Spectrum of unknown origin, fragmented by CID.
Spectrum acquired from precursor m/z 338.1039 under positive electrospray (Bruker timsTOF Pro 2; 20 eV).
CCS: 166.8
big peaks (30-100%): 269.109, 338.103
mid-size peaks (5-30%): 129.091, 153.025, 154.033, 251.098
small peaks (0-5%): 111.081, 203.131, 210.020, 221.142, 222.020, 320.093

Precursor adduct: [M+H]+
Neutral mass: 337.0959
Molecular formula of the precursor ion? C14H19F3NO3S+
Annotate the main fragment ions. 269.109 C13H19NO3S+; 251.098 C13H17NO2S+; 129.091 C7H13O2+
State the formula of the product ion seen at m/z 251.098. C13H17NO2S+
From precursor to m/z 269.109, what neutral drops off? CF3
Write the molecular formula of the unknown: C14H18F3NO3S
Degree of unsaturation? 5
What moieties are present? alcohol; aniline nitrogen; benzene ring; trifluoromethyl
Best-matching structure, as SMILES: O=S(c1ccccc1NCC1(CO)CCOCC1)C(F)(F)F
